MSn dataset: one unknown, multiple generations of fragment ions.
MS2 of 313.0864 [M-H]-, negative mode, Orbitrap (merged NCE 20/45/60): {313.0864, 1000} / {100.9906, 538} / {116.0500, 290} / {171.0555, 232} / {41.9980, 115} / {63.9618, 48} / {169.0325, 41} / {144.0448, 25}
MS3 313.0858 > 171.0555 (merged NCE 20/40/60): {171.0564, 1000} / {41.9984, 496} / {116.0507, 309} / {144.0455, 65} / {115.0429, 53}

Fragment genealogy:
C16H14ClN4O- -(C6H7ClN2)-> C10H7N2O-
formula	C16H15ClN4O
smiles	O=C(c1cc2ccccc2[nH]1)N1CC(Cn2cc(Cl)cn2)C1
